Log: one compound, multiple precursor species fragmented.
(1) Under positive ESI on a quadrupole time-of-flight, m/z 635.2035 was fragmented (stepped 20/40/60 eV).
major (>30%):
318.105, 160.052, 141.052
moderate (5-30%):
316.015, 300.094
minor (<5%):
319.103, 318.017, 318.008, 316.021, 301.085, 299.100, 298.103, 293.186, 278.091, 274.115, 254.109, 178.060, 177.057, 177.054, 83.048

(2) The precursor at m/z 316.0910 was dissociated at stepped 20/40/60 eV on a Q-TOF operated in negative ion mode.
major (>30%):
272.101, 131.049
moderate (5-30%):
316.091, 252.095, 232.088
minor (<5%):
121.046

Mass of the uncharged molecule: 317.0981 from 635.2035 as [2M+H]+, 317.0983 from 316.0910 as [M-H]-.
What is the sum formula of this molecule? C16H13F2N3O2. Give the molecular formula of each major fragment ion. from the [M-H]- precursor, 272.101 C15H12F2N3-; 252.095 C15H11FN3-; 232.088 C15H10N3-. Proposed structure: O=C(O)c1n[nH]c2ccc(NCc3ccc(C(F)F)cc3)cc12. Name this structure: 5-({[4-(difluoromethyl)phenyl]methyl}amino)-1H-indazole-3-carboxylic acid.
